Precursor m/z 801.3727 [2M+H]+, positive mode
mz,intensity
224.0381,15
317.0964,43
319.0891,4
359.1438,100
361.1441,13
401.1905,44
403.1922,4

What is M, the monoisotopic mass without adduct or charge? 400.1821. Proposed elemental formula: C22H28N2O3S. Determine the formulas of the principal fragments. 224.0381 C10H10NO3S+. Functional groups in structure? amide; aniline nitrogen; sulfonamide; benzene ring. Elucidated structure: CC(C)c1cccc(C(C)C)c1NC(=O)c1ccc(N2CCCS2(=O)=O)cc1. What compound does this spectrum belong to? N-[2,6-bis(propan-2-yl)phenyl]-4-(1,1-dioxo-1lambda6,2-thiazolidin-2-yl)benzamide. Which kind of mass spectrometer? Bruker timsTOF Pro 2. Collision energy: 60 eV. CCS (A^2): 281.6.
